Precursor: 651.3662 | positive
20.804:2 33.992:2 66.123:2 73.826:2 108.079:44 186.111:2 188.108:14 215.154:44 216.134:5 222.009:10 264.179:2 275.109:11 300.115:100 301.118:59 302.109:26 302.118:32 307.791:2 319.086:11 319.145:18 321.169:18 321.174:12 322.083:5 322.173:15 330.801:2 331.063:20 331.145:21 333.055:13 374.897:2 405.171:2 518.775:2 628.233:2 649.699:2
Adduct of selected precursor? [2M+H]+
Deduce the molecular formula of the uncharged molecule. C19H23N3O2
Any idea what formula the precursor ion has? C38H47N6O4+
Count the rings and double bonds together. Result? 10
Which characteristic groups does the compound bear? amide, lactam, benzene ring
Structure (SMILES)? CCn1ccc(CN(C)C(=O)CC2CC(=O)Nc3ccccc32)c1
Which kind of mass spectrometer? Bruker timsTOF Pro 2
Collision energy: 20/40/60 eV combined
CCS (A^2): 243.1
